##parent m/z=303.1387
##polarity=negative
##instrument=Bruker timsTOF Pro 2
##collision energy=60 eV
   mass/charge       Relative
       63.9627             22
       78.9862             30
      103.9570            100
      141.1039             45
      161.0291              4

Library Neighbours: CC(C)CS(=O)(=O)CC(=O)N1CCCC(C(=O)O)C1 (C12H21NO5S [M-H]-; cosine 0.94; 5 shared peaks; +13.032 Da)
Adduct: [M-H]-
Formula: C13H24N2O4S
Fragments: 141.1039 C7H13N2O-, 103.9570 C2O3S-, 78.9862 CH3O2S-
Smiles: CC(C)CS(=O)(=O)CC(=O)N1CC(C(N)=O)CCC1C
